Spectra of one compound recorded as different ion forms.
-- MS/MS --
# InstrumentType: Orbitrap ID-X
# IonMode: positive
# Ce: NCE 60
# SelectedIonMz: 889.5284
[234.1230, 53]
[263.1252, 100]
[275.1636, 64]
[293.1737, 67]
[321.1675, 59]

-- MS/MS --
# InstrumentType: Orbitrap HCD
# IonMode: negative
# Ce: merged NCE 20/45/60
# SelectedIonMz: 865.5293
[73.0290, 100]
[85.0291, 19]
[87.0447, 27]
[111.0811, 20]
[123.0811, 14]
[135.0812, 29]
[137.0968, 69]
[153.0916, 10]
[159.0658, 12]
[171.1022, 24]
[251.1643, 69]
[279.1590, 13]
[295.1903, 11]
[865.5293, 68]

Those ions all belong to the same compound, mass 866.5392 from 889.5284 as [M+Na]+; 866.5366 from 865.5293 as [M-H]-.
formula	C47H78O14
fragments	from the [M-H]- precursor, 251.1643 C15H23O3-, 137.0968 C9H13O-, 135.0812 C9H11O-, 87.0447 C4H7O2-, 73.0290 C3H5O2-
class	Lipids and lipid-like molecules > Fatty Acyls > Fatty acids and conjugates
smiles	COC1CCC(OC2CC(C3(C)CCC4(CC(O)C(C)C(C(C)C=C(C)C(=O)C(C)CC(C)C(=O)O)O4)O3)OC3(OC(C4OC(O)(CO)C(C)CC4C)CC3C)C2C)OC1C
main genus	Streptomyces
